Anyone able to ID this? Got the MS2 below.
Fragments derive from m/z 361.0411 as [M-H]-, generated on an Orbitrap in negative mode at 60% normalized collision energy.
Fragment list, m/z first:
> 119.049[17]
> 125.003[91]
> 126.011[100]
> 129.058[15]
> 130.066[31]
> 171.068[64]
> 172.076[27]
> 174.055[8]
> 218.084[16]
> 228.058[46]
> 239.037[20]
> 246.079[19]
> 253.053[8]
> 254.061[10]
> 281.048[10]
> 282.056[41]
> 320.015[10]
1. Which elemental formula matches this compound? C17H15ClN2O3S
2. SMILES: c1cc(Cl)ccc1NS(=O)(=O)c1ccc(-c2c(C)noc2C)cc1
3. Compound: N-(4-CHLOROPHENYL)-4-(3,5-DIMETHYL-1,2-OXAZOL-4-YL)BENZENE-1-SULFONAMIDE
